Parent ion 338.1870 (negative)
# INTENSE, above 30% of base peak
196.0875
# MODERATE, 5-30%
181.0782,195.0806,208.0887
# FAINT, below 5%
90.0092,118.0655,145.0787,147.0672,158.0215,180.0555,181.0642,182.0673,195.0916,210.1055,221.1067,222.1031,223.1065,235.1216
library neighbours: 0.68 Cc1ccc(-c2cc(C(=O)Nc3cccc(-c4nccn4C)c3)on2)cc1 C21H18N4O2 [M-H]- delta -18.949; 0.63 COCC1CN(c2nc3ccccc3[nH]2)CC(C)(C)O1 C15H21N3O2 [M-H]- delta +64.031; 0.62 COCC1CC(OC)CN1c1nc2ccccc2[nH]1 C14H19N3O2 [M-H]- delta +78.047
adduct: [M-H]-
formula: C20H25N3O2
fragments: 208.0887 C13H10N3-, 196.0875 C12H10N3-, 195.0916 C13H11N2-, 181.0782 C12H9N2-
groups: alcohol; nitrile; benzene ring; pyridine
smiles: Cc1cc(C)c2ncc(C#N)c(NCC3(CCO)CCOCC3)c2c1
instrument: Bruker timsTOF Pro 2
collision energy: 60 eV
ccs: 184.9
